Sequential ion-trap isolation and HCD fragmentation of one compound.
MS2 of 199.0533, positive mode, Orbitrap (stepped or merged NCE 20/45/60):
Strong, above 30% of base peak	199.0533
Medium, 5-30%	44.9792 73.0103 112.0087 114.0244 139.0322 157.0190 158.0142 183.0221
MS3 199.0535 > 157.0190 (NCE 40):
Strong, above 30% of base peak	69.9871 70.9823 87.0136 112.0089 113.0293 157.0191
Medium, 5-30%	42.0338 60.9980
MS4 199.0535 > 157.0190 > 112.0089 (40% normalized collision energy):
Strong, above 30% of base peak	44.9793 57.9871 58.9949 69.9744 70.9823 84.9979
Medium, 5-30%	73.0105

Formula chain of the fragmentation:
C8H11N2O2S+ -(C2H4N)-> C6H7NO2S+
adduct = [M+H]+
formula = C8H10N2O2S
smiles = Cc1nc(NC2CC2)sc1C(=O)O
